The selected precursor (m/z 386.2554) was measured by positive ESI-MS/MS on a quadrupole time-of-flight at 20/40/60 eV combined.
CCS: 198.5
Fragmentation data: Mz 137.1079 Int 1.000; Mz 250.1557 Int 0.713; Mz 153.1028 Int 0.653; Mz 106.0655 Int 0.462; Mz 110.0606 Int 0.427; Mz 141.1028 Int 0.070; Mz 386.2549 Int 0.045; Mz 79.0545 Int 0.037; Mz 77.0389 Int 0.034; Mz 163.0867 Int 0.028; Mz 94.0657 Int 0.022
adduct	[M+H]+
neutral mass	385.2478
precursor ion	C21H32N5O2+
fragments	250.1557 C13H20N3O2+; 153.1028 C8H13N2O+; 137.1079 C8H13N2+; 110.0606 C6H8NO+; 106.0655 C7H8N+
formula	C21H31N5O2
rdbe	9
groups	tertiary amine, urea, pyridine, piperidine
smiles	C(c1ccc(C)cn1)N(C)C(=O)NCC1CCN(Cc2nc(C)c(C)o2)CC1
